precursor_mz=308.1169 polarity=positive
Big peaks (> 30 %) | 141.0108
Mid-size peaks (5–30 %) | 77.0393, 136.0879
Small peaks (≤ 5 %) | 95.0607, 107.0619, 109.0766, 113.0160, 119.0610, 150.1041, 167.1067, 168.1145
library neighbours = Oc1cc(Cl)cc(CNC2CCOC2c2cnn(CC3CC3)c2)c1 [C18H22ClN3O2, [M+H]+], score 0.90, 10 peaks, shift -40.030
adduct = [M+H]+
formula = C15H18ClN3O2
fragments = 141.0108 C7H6ClO+, 95.0607 C5H7N2+, 77.0393 C6H5+
name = rac-3-chloro-5-({[(2R,3S)-2-(1-methyl-1H-pyrazol-4-yl)oxolan-3-yl]amino}methyl)phenol
smiles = Clc1cc(O)cc(CNC2CCOC2c2cnn(C)c2)c1
instrument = Bruker timsTOF Pro 2
collision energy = 40 eV
